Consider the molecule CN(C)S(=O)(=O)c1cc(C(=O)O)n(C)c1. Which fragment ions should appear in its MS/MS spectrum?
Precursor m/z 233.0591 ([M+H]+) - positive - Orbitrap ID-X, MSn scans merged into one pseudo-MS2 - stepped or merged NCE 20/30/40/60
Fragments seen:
42.034 36
44.049 5
51.023 3
78.034 8
79.042 8
80.049 6
124.039 13
140.034 100
188.001 80
233.059 6
